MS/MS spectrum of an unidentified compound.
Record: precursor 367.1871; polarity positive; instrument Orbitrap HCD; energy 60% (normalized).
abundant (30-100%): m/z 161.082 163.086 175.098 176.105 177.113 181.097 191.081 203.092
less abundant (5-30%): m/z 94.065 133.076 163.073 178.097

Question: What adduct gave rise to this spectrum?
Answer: [M+H]+
Question: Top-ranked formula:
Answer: C19H22N6O2
Question: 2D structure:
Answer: CN(C)c1nc2ccc(NC(=O)c3cncc(N4CCOCC4)c3)cc2[nH]1
